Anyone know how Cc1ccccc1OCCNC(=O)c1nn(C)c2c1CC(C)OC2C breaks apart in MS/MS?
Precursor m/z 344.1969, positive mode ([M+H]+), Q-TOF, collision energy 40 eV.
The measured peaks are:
148.0879 4 C8H10N3+
149.0718 60 C8H9N2O+
192.1143 17 C10H14N3O+
193.0986 100 C10H13N2O2+
236.1406 11 C12H18N3O2+
